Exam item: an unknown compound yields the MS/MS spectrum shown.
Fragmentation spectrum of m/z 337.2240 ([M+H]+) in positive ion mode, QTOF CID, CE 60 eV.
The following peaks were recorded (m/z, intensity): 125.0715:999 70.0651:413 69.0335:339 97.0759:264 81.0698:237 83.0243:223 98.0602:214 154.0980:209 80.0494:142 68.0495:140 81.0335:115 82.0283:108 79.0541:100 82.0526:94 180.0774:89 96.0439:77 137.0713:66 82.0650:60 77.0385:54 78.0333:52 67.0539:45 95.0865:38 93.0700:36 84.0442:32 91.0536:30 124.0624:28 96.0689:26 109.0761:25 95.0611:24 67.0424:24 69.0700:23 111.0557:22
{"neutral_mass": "336.2161", "diagnostic_ions": "70.0651 = pyrrolinium (proline/pyrrolidine immonium)", "formula": "C17H28N4O3", "groups": "urea, pyrrolidine", "smiles": "Cc1noc(C2CCN(C(=O)NCC3CCOC(C(C)C)C3)C2)n1", "name": "3-(3-methyl-1,2,4-oxadiazol-5-yl)-N-{[2-(propan-2-yl)oxan-4-yl]methyl}pyrrolidine-1-carboxamide"}
